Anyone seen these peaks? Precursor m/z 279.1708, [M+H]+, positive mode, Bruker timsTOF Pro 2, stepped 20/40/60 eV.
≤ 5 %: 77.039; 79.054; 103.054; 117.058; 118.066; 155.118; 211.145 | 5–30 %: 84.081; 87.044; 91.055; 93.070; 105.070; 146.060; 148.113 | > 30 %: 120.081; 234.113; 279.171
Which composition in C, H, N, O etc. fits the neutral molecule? C15H22N2O3
Proposed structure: CN(C)Cc1ccccc1CNC(=O)C1COCCO1
